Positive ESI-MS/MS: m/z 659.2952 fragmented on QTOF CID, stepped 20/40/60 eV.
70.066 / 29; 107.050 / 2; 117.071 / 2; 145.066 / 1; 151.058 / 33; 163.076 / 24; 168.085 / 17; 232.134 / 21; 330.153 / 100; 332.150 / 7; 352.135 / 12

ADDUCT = [2M+H]+
FORMULA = C19H23NO2S
SMILES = Cc1ccc(C2CCCN2C(=O)CCCc2ccc(O)cc2)s1
